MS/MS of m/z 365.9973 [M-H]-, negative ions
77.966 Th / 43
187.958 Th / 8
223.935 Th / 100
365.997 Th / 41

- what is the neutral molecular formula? C13H15Cl2NO5S
- Which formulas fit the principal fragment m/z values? 223.935 C6H4Cl2NO2S-; 187.958 C6H3ClNO2S-; 77.966 NO2S-
- Can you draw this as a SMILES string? O=C(O)C1(CNS(=O)(=O)c2c(Cl)cccc2Cl)CCOCC1
- Which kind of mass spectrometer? Bruker timsTOF Pro 2
- CE: stepped 20/40/60 eV
- CCS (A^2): 173.0
